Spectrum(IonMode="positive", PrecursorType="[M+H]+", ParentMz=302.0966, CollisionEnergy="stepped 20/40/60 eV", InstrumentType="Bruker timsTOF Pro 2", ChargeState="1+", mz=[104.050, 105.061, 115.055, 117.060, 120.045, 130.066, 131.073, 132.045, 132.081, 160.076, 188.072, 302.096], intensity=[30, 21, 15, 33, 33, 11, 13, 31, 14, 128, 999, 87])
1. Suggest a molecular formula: C15H15N3O2S
2. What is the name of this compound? N-(5-methyl-1,3-thiazol-2-yl)-4-(2-oxopyrrolidin-1-yl)benzamide
3. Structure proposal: Cc1cnc(NC(=O)c2ccc(N3CCCC3=O)cc2)s1
